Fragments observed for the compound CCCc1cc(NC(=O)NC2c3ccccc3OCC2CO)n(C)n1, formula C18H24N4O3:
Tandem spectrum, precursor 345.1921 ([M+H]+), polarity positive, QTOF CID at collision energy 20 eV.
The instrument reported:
- 133.0651 4
- 140.1185 5
- 163.0756 25
- 166.0981 100
- 180.1018 2
- 345.1931 4
CCS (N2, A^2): 186.1
